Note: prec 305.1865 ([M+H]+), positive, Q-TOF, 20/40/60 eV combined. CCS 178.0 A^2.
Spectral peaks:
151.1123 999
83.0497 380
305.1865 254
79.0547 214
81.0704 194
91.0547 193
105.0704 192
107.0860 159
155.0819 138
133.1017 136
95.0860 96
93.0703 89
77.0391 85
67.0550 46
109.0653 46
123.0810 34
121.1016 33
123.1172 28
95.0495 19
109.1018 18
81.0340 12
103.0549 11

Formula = C17H24N2O3
Smiles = C1CCC2(C1)C(NCc1noc3c1COCC3)C1CCOC12
